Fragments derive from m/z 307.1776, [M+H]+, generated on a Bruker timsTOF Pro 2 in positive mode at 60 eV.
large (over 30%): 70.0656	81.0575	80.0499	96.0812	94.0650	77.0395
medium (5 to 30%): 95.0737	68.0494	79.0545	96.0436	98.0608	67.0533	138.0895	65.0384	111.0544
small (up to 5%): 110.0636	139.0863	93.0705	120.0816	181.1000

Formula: C15H22N4O3. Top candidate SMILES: CCC(NC(=O)N1CC(=O)N(C2CC2)C1)c1c(C)noc1C.
